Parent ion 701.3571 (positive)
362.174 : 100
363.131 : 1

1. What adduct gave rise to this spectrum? [2M+Na]+
2. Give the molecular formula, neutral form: C21H25NO3
3. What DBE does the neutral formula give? 10
4. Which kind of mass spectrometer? Bruker timsTOF Pro 2
5. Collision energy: 40 eV
6. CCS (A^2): 259.5
